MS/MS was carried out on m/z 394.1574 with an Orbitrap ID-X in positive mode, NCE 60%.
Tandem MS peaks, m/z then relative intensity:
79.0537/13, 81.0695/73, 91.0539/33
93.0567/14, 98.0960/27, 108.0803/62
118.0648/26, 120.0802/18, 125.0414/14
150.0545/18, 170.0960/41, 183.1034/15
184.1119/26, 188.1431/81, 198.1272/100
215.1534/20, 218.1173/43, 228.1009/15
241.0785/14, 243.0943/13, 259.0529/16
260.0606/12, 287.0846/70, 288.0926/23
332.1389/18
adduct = [M+H]+
neutral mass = 393.1511
precursor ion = C22H24N3O2S+
fragments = 287.0846 C15H15N2O2S+, 218.1173 C13H16NO2+, 184.1119 C13H14N+, 118.0648 C8H8N+, 108.0803 C7H10N+, 98.0960 C6H12N+, 91.0539 C7H7+, 81.0695 C6H9+
formula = C22H23N3O2S
rdbe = 13
groups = carboxylic acid; aniline nitrogen; benzene ring
smiles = Cc1cccc(NC2=NC(=S)N(c3cccc(C(=O)O)c3)C23CCCCC3)c1
